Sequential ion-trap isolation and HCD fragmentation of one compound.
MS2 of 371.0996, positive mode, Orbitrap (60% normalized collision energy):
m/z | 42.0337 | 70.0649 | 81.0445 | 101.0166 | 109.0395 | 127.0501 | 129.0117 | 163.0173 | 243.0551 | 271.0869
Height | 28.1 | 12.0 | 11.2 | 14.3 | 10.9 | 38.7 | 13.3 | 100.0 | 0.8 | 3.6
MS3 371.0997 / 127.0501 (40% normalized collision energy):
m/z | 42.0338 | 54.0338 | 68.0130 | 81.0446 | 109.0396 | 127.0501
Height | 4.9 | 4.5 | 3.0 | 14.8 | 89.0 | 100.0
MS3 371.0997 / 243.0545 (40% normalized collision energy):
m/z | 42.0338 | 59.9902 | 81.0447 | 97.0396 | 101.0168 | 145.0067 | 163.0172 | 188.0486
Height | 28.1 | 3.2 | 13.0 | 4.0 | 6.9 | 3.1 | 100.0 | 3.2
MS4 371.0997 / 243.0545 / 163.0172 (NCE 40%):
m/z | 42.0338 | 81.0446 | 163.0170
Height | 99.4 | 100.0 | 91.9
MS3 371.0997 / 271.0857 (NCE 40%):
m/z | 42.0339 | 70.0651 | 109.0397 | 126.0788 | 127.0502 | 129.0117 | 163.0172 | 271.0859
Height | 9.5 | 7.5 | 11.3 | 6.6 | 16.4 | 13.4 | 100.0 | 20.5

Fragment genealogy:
C12H18F3N4O4S+, minus C4H7F3O gives C8H11N4O3S+
C12H18F3N4O4S+, minus C2H3F3O gives C10H15N4O3S+
What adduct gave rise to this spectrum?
[M+H]+
Molecular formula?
C12H17F3N4O4S
Give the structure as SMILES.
Cn1cnc(S(=O)(=O)N2CCCN(C(=O)OCC(F)(F)F)CC2)c1
